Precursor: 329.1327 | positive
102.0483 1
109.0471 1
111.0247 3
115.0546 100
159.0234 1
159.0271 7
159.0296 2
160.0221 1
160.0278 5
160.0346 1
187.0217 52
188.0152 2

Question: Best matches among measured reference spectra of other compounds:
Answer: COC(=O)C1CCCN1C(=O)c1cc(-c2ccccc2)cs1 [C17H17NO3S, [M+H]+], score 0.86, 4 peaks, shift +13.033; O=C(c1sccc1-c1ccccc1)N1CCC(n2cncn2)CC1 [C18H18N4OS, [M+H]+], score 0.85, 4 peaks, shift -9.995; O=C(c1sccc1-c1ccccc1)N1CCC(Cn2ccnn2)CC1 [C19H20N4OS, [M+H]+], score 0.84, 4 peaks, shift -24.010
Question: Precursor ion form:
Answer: [M+H]+
Question: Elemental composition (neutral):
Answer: C18H20N2O2S
Question: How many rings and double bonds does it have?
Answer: 10
Question: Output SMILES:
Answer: c1c(-c2ccccc2)csc1C(=O)N(CC(N)=O)C1CCCC1
Question: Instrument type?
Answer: Bruker timsTOF Pro 2
Question: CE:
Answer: 60 eV
Question: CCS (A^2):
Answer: 181.3
